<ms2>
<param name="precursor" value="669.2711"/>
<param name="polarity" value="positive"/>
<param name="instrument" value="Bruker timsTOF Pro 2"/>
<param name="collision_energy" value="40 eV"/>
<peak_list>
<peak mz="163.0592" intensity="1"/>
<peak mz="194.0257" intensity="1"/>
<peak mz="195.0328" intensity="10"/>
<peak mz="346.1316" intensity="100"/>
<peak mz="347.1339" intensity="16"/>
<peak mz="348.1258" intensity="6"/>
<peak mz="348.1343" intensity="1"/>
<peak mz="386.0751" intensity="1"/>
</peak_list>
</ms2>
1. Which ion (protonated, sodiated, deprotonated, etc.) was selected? [2M+Na]+
2. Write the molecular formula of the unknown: C14H21N5O2S
3. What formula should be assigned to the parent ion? C28H42N10NaO4S2+
4. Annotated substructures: amide, thioether
5. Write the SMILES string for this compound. Cc1nnc(SC(C)c2ncc(C(C)(C)C)o2)n1CC(N)=O
